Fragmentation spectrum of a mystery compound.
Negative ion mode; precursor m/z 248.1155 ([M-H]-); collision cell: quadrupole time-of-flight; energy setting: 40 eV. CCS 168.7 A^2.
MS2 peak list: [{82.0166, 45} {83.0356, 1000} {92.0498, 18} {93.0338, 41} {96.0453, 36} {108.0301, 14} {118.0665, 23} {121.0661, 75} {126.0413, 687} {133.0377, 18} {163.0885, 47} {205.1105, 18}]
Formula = C11H15N5O2
Smiles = NC(=O)c1[nH]nnc1NC(=O)CC1=CCCCC1
Name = 4-[2-(cyclohex-1-en-1-yl)acetamido]-1H-1,2,3-triazole-5-carboxamide
